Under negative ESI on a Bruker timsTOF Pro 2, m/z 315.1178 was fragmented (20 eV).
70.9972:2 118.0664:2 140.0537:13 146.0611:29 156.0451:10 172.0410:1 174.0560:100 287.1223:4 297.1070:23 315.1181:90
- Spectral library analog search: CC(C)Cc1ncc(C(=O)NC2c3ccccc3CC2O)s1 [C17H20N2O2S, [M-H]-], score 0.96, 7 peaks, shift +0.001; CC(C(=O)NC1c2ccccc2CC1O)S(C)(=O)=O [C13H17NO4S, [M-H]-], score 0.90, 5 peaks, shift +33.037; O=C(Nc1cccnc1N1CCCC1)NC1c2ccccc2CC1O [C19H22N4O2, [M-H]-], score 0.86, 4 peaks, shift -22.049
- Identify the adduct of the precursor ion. [M-H]-
- Enter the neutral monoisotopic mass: 316.1245
- Formula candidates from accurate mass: C17H17F5 (+0.1 ppm), C17H20N2O2S (+1.7 ppm), C14H19ClF2N4 (-4.9 ppm), C10H20F3N4O2P (-8.0 ppm); 52 CHNOPSFCl formulas within 10 ppm
- Deduce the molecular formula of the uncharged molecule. C17H20N2O2S
- Which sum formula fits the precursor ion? C17H19N2O2S-
- Which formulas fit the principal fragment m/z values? 297.1070 C17H17N2OS-; 287.1223 C16H19N2OS-; 174.0560 C10H8NO2-; 156.0451 C10H6NO-; 146.0611 C9H8NO-; 140.0537 C7H10NS-
- Unsaturation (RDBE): 9
- Which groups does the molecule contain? amide; alcohol; benzene ring; thiazole
- Best-matching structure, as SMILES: CCCc1nc(C)c(C(=O)NC2c3ccccc3CC2O)s1
